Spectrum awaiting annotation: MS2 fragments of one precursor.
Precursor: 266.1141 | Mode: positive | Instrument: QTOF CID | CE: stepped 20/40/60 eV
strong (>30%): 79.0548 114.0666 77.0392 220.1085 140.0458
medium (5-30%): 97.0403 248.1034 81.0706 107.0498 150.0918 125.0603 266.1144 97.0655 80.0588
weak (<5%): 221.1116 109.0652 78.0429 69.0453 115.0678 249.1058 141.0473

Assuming [M+H]+, subtracting the adduct gives 266.1141 - 1.0073 = 265.1068 Da for the neutral.
17 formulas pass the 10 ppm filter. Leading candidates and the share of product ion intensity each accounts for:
C12H15N3O4 +2.1 ppm, 97%
C9H16FN3O5 -2.2 ppm, 55%
C10H17F2N3OS +3.0 ppm, 75%
C7H16ClN7O2 +5.4 ppm, 74%
C10H12FN7O -7.2 ppm, 71%
Anyone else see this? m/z 220.1085 fits C11H14N3O2+ from C12H15N3O4 but nothing from C10H17F2N3OS.
Selected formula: C12H15N3O4 (error +2.1 ppm, RDBE 7).
Consistent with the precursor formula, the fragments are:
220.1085 C11H14N3O2+, loss of formic acid (or H2O + CO) (CH2O2)
140.0458 C5H6N3O2+, loss of C7H10O2
114.0666 C4H8N3O+, loss of C8H8O3
79.0548 C6H7+, loss of C6H9N3O4
77.0392 C6H5+, loss of C6H11N3O4
Substructures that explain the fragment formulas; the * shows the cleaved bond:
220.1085 *C1(C(=O)NC(C)c2ncon2)CC=CCC1
140.0458 *C(=O)NC(C)c1ncon1
114.0666 *NC(C)c1ncon1
79.0548 *C1(*)CC=CCC1
Output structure CC(NC(=O)C1(C(=O)O)CC=CCC1)c1ncon1, formula C12H15N3O4.
